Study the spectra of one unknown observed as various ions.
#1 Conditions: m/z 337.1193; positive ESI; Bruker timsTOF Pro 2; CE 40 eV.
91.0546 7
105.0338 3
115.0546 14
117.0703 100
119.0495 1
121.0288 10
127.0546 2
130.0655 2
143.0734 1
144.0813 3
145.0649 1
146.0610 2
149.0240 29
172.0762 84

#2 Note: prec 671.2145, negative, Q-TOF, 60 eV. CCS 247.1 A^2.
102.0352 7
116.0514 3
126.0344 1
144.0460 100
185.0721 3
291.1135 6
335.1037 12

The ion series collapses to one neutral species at 336.1120 from 337.1193 as [M+H]+, 336.1109 from 671.2145 as [2M-H]-.
- Which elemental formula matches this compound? C19H16N2O4
- Fragmentation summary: from the [M+H]+ precursor, 172.0762 C11H10NO+; 149.0240 C8H5O3+; 121.0288 C7H5O2+; 105.0338 C7H5O+; 91.0546 C7H7+
- Structure, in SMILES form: CC(NC(=O)c1cccc(C(=O)O)c1)c1ncc(-c2ccccc2)o1
